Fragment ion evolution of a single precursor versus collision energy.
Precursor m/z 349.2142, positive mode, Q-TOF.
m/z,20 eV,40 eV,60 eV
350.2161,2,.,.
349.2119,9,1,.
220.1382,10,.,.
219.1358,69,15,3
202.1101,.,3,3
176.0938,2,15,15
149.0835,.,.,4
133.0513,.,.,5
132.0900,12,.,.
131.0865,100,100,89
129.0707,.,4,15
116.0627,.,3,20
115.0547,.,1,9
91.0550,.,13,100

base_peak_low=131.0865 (C10H11+); base_peak_high=91.0550 (C7H7+)
adduct: [M+H]+
fragments: 219.1358 C10H15N6+; 176.0938 C8H10N5+; 131.0865 C10H11+; 129.0707 C10H9+; 116.0627 C9H8+; 91.0550 C7H7+
formula: C20H24N6
smiles: Cn1ncc2c(N3CCN(C4CCCc5ccccc54)CC3)ncnc21
